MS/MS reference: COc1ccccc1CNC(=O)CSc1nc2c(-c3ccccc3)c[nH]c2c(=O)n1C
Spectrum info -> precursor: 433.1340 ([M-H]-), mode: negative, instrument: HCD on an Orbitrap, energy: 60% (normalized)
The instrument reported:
57.9757 29 "CNS-"; 181.0649 6; 198.0261 16; 209.0599 28; 212.0418 9; 222.0678 4 "C13H8N3O-";
224.0834 69 "C13H10N3O-"; 226.0208 16 "C12H6N2OS-"; 226.0451 22 "C12H8N3S-"; 237.0913 4; 238.0868 5; 255.0477 100
